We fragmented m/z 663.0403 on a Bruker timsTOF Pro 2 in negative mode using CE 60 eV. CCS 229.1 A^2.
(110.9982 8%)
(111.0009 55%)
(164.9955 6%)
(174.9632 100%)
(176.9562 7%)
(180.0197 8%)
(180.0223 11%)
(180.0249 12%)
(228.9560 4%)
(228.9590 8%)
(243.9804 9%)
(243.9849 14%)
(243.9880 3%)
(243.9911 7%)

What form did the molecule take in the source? [2M-H]-
Molecular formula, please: C12H13ClN2O5S
In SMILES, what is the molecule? CC1C(=O)N(C)CN1S(=O)(=O)c1ccc(C(=O)O)cc1Cl
